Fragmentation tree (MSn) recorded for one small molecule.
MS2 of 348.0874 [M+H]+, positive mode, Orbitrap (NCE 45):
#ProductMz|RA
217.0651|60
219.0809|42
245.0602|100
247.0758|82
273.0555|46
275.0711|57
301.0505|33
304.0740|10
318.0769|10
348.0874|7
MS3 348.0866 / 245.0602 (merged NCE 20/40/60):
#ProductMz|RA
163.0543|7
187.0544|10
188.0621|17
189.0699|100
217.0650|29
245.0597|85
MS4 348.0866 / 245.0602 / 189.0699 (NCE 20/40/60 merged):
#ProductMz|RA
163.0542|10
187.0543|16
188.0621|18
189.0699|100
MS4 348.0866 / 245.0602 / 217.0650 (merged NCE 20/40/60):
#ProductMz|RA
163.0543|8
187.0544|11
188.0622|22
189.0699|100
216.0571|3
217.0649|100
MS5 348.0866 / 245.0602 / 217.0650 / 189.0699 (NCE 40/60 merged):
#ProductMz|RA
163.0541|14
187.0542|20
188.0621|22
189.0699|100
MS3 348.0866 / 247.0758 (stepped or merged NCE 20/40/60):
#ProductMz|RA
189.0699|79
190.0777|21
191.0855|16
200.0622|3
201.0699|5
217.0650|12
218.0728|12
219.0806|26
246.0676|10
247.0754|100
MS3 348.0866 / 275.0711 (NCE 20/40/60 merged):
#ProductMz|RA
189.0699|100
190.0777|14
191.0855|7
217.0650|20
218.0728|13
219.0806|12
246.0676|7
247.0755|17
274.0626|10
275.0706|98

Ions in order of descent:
C20H14NO5+, minus C3H5NO3 gives C17H9O2+, minus C2O2 gives C15H9+
C20H14NO5+, minus C3H5NO3 gives C17H9O2+, minus CO gives C16H9O+, minus CO gives C15H9+
C20H14NO5+, minus C3H3NO3 gives C17H11O2+
C20H14NO5+, minus C2H3NO2 gives C18H11O3+
Based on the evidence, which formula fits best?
C20H13NO5
Write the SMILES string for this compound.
O=C1NCc2c1cc1ccc3c(c1c2-c1ccc2c(c1)OCO2)OCO3
Name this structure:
Helioxanthin derivative 5-4-2
